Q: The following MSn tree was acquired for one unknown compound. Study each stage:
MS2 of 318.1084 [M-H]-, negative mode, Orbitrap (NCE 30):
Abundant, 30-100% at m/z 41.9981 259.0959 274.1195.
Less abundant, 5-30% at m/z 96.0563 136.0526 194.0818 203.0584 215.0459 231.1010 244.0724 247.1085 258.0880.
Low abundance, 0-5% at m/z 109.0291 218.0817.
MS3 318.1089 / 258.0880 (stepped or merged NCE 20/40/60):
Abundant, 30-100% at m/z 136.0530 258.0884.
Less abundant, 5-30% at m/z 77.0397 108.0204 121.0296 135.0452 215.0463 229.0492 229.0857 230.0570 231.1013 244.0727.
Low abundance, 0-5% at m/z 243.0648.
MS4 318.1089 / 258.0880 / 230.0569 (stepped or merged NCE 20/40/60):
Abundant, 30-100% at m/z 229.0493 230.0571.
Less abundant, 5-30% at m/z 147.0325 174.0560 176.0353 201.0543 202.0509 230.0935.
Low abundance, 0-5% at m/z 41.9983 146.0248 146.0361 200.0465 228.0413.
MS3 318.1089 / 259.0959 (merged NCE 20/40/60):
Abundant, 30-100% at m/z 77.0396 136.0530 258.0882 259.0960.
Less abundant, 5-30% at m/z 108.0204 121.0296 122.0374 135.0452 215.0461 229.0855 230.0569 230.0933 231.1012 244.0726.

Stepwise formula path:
C15H16N3O5-, minus C2H4O2 gives C13H12N3O3-, minus C2H4 gives C11H8N3O3-
C15H16N3O5-, minus C2H3O2 gives C13H13N3O3-
FORMULA: C15H17N3O5
SMILES: COc1cc(C(=O)Nc2cnn(CC(=O)O)c2)cc(OC)c1C
